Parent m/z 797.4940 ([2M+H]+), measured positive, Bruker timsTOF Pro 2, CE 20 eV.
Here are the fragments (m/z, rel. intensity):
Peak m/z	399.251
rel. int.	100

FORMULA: C21H30N6O2
RDBE: 10
